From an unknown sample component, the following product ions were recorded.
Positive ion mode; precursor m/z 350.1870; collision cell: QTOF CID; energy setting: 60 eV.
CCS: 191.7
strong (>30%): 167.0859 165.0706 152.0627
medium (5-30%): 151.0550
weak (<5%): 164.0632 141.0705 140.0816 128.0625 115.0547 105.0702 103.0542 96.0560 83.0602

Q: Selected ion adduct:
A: [M+H]+
Q: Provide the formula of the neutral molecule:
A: C21H23N3O2
Q: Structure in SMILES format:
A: COCCn1cc(NC(=O)CC(c2ccccc2)c2ccccc2)cn1
